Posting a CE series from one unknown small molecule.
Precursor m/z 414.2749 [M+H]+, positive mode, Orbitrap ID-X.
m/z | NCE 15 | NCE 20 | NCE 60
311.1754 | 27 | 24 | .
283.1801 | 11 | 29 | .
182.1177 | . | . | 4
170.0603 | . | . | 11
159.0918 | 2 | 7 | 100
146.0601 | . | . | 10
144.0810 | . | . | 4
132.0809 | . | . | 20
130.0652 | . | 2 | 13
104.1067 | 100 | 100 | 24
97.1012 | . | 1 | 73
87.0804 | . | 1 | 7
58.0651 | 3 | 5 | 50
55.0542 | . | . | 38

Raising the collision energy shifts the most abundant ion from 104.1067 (C5H14NO+) to 159.0918 (C10H11N2+).
fragments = 311.1754 C19H23N2O2+; 283.1801 C18H23N2O+; 170.0603 C11H8NO+; 159.0918 C10H11N2+; 132.0809 C9H10N+; 130.0652 C9H8N+; 104.1067 C5H14NO+; 97.1012 C7H13+
formula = C24H35N3O3
smiles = CCOCCCNC(=O)C(Cc1c[nH]c2ccccc12)NC(=O)C1CCC(C)CC1
name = N-(3-ETHOXYPROPYL)-3-(1H-INDOL-3-YL)-2-[(4-METHYLCYCLOHEXYL)FORMAMIDO]PROPANAMIDE
